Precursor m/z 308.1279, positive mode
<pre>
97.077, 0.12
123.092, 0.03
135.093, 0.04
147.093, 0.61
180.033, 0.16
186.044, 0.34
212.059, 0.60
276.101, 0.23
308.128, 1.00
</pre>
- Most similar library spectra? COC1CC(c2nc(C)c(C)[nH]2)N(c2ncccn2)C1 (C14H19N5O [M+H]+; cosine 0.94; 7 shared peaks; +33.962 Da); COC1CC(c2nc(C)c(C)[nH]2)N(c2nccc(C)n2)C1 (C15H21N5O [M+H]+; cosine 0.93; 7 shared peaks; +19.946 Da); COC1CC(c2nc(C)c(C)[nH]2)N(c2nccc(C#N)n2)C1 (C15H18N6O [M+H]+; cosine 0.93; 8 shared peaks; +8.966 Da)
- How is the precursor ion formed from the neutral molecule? [M+H]+
- Identify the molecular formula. C14H18ClN5O
- Fragment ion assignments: 276.101 C13H15ClN5+, 212.059 C9H11ClN3O+, 186.044 C7H9ClN3O+, 180.033 C8H7ClN3+, 97.077 C5H9N2+
- Parent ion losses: CH4O (methanol) to 276.101
- Functional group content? methoxy, pyrrolidine, imidazole, pyrimidine, aryl chloride
- Molecular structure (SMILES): COC1CC(c2nc(C)c(C)[nH]2)N(c2ncc(Cl)cn2)C1
- MS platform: Bruker timsTOF Pro 2
- Collision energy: 20 eV
- Collision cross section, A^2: 172.2
